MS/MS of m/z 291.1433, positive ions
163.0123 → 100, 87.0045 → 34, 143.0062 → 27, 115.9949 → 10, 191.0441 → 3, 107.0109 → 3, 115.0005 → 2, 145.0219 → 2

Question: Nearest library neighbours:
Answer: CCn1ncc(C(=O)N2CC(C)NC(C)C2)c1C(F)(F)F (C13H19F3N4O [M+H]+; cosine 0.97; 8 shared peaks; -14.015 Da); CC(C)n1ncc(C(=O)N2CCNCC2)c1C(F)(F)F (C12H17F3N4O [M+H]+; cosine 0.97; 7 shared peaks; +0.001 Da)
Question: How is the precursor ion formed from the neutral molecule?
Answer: [M+H]+
Question: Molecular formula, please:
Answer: C12H17F3N4O
Question: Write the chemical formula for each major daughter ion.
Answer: 191.0441 C7H6F3N2O+, 163.0123 C5H2F3N2O+, 143.0062 C5HF2N2O+
Question: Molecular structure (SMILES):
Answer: CCn1ncc(C(=O)N2CCCNCC2)c1C(F)(F)F
Question: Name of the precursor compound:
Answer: 1-[1-ethyl-5-(trifluoromethyl)-1H-pyrazole-4-carbonyl]-1,4-diazepane
Question: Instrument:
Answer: Bruker timsTOF Pro 2
Question: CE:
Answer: 60 eV
Question: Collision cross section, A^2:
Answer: 163.8
